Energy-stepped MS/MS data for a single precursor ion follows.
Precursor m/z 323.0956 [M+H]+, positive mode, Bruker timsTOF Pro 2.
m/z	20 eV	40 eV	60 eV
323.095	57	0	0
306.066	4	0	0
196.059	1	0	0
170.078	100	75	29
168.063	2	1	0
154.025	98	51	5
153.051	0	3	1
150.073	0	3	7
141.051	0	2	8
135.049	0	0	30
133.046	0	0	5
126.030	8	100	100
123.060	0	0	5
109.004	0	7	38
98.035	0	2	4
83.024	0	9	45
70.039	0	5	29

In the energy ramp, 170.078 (C9H10F2N+) starts as the base peak and 126.030 (C4H4N3O2+) ends as it.
Top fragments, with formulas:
170.078 C9H10F2N+; 154.025 C5H4N3O3+; 126.030 C4H4N3O2+; 109.004 C4HN2O2+; 83.024 C3H3N2O+
What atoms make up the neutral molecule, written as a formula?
C14H12F2N4O3
Translate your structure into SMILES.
Nc1c(C(=O)N2CCc3c(F)ccc(F)c3C2)[nH]c(=O)[nH]c1=O
